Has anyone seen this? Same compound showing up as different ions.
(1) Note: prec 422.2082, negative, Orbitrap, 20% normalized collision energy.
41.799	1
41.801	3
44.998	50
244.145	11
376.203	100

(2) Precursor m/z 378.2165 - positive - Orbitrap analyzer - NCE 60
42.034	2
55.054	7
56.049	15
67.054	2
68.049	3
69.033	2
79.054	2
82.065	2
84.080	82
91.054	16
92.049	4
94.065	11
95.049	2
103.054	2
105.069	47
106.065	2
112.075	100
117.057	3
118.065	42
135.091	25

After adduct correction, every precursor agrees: 377.2100 from 422.2082 as [M+HCOO]-; 377.2092 from 378.2165 as [M+H]+.
formula: C23H27N3O2
fragments: from the [M+H]+ precursor, 135.091 C8H11N2+; 118.065 C8H8N+; 112.075 C6H10NO+; 105.069 C8H9+; 84.080 C5H10N+
smiles: O=C(NC1CC1c1cccnc1)C1CCN(C(=O)CCc2ccccc2)CC1
